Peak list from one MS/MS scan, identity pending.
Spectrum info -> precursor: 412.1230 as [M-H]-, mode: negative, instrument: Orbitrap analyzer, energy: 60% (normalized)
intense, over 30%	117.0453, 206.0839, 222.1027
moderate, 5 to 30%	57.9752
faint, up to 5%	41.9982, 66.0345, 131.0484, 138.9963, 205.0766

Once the [M-H]- adduct is accounted for, M = 412.1230 + 1.0073 = 413.1303 Da.
Elemental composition C23H19N5OS (-1.8 ppm, RDBE 17), picked from 82 formulas within 5 ppm.
Interpreting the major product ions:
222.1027 C14H12N3-, loss of C9H6N2OS
206.0839 C14H10N2-, loss of C9H8N3OS
205.0766 C14H9N2-, loss of C9H9N3OS
138.9963 C5H3N2OS-, loss of C18H15N3
117.0453 C7H5N2-, loss of C16H13N3OS
41.9982 CNO-, loss of C22H18N4S; cyanate
Portions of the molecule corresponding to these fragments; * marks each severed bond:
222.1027 *NC(c1ccccc1)c1nc2ccccc2[nH]1
206.0839 *C(c1ccccc1)c1nc2ccccc2[nH]1
205.0766 *C(c1ccccc1)c1nc2ccccc2[nH]1
138.9963 *NC(=O)Cc1csc(*)n1
Candidate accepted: O=C(Cc1csc(-n2cccc2)n1)NC(c1ccccc1)c1nc2ccccc2[nH]1, C23H19N5OS.
